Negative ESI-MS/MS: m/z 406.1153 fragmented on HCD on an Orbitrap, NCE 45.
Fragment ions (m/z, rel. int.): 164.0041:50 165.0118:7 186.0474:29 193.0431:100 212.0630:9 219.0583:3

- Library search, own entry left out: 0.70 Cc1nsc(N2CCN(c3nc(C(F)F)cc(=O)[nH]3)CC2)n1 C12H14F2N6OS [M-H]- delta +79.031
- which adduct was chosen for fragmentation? [M-H]-
- State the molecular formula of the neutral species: C18H19F2N5O2S
- Which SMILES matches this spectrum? c1(N2CCN(c3nc4c(OCC)cccc4s3)CC2)nc(C(F)F)cc(=O)[nH]1
